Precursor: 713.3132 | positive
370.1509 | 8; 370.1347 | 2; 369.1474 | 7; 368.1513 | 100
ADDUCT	[2M+Na]+
FORMULA	C17H23N5OS
INSTRUMENT	Bruker timsTOF Pro 2
COLLISION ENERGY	20 eV
CCS	260.0
